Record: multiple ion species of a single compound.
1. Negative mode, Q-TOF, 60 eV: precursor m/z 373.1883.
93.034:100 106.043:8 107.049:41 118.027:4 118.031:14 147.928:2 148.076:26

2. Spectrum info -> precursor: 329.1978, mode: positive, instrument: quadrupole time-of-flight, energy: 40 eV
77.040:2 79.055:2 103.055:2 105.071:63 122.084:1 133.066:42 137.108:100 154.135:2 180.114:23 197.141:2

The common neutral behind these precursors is 328.1901 from 373.1883 as [M+HCOO]-, 328.1905 from 329.1978 as [M+H]+.
1. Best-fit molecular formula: C18H24N4O2
2. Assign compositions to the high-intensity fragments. from the [M+H]+ precursor, 180.114 C9H14N3O+; 137.108 C8H13N2+; 133.066 C9H9O+; 105.071 C8H9+
3. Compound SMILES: C(=O)(NCCc1c(C)nn(C)c1C)NC1c2ccccc2OC1C
4. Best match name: 3-(2-methyl-2,3-dihydro-1-benzofuran-3-yl)-1-[2-(1,3,5-trimethyl-1H-pyrazol-4-yl)ethyl]urea
